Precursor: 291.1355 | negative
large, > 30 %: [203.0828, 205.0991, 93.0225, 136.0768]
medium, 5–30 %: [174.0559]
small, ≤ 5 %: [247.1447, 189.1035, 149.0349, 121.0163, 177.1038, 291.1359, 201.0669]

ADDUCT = [M-H]-
NEUTRAL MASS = 292.1423
FORMULA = C15H20N2O4
FRAGMENTS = 205.0991 C11H13N2O2-, 203.0828 C11H11N2O2-, 93.0225 C5H3NO-
SMILES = CC(C)Oc1cncc(C(=O)N2CCC(C(=O)O)CC2)c1
INSTRUMENT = Bruker timsTOF Pro 2
COLLISION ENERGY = 40 eV
CCS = 169.0
